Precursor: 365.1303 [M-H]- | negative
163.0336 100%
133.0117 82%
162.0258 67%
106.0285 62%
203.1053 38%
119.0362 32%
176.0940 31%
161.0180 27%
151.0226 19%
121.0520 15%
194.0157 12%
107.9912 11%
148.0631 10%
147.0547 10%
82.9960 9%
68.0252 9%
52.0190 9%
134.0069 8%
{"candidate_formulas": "C17H18N8S (+0.2 ppm), C15H27ClN2O4S (-1.2 ppm), C22H23O3P (-2.5 ppm), C16H28ClO5P (+3.5 ppm); 47 CHNOPSFCl formulas within 5 ppm", "formula": "C17H18N8S", "fragments": "203.1053 C9H11N6-; 176.0940 C8H10N5-; 163.0336 C8H7N2S-; 162.0258 C8H6N2S-; 119.0362 C5H3N4-", "smiles": "c1nnc2cc(N3CCN(Cc4cn[nH]c4-c4cccs4)CC3)cnn12", "name": "1-{[3-(THIOPHEN-2-YL)-1H-PYRAZOL-4-YL]METHYL}-4-{[1,2,4]TRIAZOLO[4,3-B]PYRIDAZIN-7-YL}PIPERAZINE", "instrument": "Orbitrap ID-X", "collision_energy": "60% (normalized)"}
